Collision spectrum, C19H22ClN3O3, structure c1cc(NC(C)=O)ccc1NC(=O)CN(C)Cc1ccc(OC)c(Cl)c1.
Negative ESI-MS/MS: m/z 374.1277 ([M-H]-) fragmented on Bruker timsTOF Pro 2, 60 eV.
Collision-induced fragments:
189.0673[0.20] C10H9N2O2-
175.0489[0.04]
168.0222[0.18] C8H7ClNO-
149.0722[1.00] C8H9N2O-
133.0399[0.21] C7H5N2O-
107.0608[0.11] C6H7N2-
106.0534[0.86] C6H6N2-
